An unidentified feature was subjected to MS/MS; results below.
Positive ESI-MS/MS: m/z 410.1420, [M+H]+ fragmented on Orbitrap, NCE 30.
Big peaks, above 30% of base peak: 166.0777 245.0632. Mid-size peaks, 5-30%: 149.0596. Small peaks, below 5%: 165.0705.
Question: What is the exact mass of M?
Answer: 409.1348
Question: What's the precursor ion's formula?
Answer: C23H24NO4S+
Question: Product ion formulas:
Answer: 245.0632 C14H13O2S+; 166.0777 C13H10+; 149.0596 C9H9O2+
Question: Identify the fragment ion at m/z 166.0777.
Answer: C13H10+
Question: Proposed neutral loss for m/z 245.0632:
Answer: C9H11NO2
Question: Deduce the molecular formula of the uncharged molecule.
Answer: C23H23NO4S
Question: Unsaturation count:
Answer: 13
Question: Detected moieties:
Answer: amide; methoxy; benzene ring
Question: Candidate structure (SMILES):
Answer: COc1ccc(C)cc1C(=O)NC(c1ccccc1)c1cccc(S(C)(=O)=O)c1
